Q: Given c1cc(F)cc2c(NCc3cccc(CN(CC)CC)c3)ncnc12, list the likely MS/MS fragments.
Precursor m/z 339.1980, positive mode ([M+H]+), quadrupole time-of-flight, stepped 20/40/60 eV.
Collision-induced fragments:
Intense: [266.109, 339.198]
Moderate: [105.070, 120.081, 147.036, 250.079]
Ion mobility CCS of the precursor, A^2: 178.6
